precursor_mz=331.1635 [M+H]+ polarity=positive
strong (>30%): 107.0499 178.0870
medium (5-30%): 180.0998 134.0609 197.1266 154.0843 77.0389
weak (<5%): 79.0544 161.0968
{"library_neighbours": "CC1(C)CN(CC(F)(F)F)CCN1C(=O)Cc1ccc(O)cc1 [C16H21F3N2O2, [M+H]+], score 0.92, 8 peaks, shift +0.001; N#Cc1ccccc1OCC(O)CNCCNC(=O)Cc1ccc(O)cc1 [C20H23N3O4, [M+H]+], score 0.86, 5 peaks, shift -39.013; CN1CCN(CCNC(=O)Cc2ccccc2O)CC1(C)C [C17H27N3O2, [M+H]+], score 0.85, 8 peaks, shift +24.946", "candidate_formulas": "C18H25ClF2O (+0.1 ppm), C16H21F3N2O2 (+2.2 ppm), C13H22N4O6 (+6.9 ppm), C11H28ClN4O3P (-7.7 ppm), C11H19F5N6 (-8.8 ppm); 44 CHNOPSFCl formulas within 10 ppm", "formula": "C16H21F3N2O2", "fragments": "197.1266 C8H16F3N2+; 180.0998 C8H13F3N+; 178.0870 C10H12NO2+; 154.0843 C6H11F3N+; 77.0389 C6H5+", "diagnostic_ions": "77.0389 = phenyl", "rdbe": "6", "smiles": "CC1(C)CN(CC(F)(F)F)CCN1C(=O)Cc1cccc(O)c1", "name": "1-[2,2-dimethyl-4-(2,2,2-trifluoroethyl)piperazin-1-yl]-2-(3-hydroxyphenyl)ethan-1-one", "instrument": "Bruker timsTOF Pro 2", "collision_energy": "40 eV", "ccs": "176.0"}
